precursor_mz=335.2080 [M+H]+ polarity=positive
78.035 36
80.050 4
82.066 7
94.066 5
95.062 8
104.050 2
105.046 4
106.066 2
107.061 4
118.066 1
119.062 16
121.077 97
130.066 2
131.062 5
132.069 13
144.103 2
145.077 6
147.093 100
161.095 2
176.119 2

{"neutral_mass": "334.2005", "formula": "C17H26N4O3", "smiles": "c1cccnc1N1CCN(CC(=O)N2CC(OC)CC2CO)CC1", "instrument": "Bruker timsTOF Pro 2", "collision_energy": "60 eV", "ccs": "183.8"}
